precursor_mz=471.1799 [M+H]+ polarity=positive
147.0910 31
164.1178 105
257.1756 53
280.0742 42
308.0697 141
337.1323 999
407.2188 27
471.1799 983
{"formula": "C22H26N6O4S", "name": "1-(1-{[5-(1H-PYRAZOL-5-YL)FURAN-2-YL]SULFONYL}PIPERIDINE-4-CARBONYL)-4-(PYRIDIN-2-YL)PIPERAZINE", "smiles": "O=C(C1CCN(S(=O)(=O)c2ccc(-c3ccn[nH]3)o2)CC1)N1CCN(c2ccccn2)CC1", "instrument": "Orbitrap ID-X", "collision_energy": "20% (normalized)"}
